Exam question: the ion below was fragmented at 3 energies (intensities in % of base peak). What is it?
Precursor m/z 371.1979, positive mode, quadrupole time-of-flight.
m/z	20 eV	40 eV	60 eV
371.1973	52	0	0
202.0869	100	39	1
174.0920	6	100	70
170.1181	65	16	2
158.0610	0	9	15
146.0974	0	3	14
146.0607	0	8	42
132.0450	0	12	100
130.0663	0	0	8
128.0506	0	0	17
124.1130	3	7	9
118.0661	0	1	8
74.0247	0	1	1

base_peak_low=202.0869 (C12H12NO2+); base_peak_high=132.0450 (C8H6NO+)
Selected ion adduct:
[M+H]+
Molecular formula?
C21H26N2O4
SMILES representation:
O=C1Nc2ccccc2CC1CCC(=O)N1C(C(=O)O)CC2CCCCC21
